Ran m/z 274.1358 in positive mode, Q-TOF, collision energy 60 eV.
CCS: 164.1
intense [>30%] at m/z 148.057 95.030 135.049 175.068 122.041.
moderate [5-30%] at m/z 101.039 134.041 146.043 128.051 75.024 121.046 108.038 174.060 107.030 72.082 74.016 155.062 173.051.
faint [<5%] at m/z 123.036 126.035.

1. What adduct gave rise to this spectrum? [M+H]+
2. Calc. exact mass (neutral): 273.1277
3. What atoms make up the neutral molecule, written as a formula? C15H16FN3O
4. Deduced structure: O=C(Cc1ccn(-c2ccc(F)cc2)n1)N1CCCC1
